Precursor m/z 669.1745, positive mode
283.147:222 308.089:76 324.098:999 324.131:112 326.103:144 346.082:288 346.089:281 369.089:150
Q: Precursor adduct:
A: [2M+Na]+
Q: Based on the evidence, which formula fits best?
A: C16H18ClNO4
Q: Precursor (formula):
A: C32H36Cl2N2NaO8+
Q: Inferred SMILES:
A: O=C(O)C1CCC(C(=O)NCc2cc(Cl)cc3c2OCC3)C1
Q: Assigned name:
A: rac-(1R,3S)-3-{[(5-chloro-2,3-dihydro-1-benzofuran-7-yl)methyl]carbamoyl}cyclopentane-1-carboxylic acid
Q: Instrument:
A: Bruker timsTOF Pro 2
Q: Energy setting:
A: 40 eV
Q: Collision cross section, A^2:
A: 234.5
